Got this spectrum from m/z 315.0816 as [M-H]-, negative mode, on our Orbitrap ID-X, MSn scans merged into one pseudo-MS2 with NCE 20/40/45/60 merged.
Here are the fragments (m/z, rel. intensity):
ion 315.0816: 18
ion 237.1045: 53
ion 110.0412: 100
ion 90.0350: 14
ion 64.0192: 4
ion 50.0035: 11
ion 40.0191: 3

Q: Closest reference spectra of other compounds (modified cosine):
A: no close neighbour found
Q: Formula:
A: C13H17FN2O4S
Q: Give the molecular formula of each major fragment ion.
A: 237.1045 C12H14FN2O2-, 110.0412 C6H5FN-, 90.0350 C6H4N-
Q: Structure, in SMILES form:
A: CS(=O)(=O)Nc1ccc(F)cc1C(=O)NC1CCOCC1
